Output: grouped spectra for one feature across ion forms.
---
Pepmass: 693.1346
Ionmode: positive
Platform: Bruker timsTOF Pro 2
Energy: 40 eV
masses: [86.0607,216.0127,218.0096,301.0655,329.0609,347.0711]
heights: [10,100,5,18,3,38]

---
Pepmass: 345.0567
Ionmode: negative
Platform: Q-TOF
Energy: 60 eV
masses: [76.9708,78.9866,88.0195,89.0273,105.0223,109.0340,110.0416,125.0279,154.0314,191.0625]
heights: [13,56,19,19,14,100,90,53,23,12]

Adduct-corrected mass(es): 346.0637 from 693.1346 as [2M+H]+; 346.0640 from 345.0567 as [M-H]-.
FORMULA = C13H15FN2O6S
FRAGMENTS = from the [2M+H]+ precursor, 301.0655 C12H14FN2O4S+, 216.0127 C8H7FNO3S+, 86.0607 C4H8NO+
SMILES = CS(=O)(=O)Nc1cc(C(=O)N2CCOCC2C(=O)O)ccc1F
